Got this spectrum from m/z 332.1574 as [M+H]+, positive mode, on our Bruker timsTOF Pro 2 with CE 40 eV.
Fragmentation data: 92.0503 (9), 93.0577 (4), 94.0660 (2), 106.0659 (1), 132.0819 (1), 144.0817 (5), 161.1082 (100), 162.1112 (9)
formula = C18H19F2N3O
smiles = c1(F)ccc(F)c(CNC(=O)C2CCCN2Cc2ccccn2)c1
